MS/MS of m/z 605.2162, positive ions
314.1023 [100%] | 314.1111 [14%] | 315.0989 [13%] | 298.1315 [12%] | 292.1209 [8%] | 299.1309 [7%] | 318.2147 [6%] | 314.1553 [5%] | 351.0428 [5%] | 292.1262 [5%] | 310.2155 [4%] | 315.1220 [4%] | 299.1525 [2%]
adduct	[2M+Na]+
formula	C13H14FN5O2
fragments	314.1023 C13H14FN5NaO2+
instrument	Bruker timsTOF Pro 2
collision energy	40 eV
ccs	237.9
